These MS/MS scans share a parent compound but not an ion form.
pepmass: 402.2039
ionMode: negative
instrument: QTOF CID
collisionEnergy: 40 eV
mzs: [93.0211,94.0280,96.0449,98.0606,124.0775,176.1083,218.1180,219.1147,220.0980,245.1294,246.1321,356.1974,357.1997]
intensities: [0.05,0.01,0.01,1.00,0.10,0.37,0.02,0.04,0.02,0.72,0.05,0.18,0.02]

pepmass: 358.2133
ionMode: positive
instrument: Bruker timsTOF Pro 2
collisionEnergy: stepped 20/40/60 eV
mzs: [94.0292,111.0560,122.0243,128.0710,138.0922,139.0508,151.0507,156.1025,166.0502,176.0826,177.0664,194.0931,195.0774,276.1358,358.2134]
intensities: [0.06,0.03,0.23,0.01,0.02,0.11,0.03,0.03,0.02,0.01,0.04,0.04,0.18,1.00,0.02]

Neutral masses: 357.2057 from 402.2039 as [M+HCOO]-, 357.2060 from 358.2133 as [M+H]+.
Determine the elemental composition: C20H27N3O3
Base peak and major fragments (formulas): from the [M+H]+ precursor, 276.1358 C14H18N3O3+, 194.0931 C9H12N3O2+, 139.0508 C6H7N2O2+, 122.0243 C6H4NO2+, 94.0292 C5H4NO+
Give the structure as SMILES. O=C(NC1CN(C(=O)c2ccnc(OC3CCCCC3)c2)C1)C1CCC1
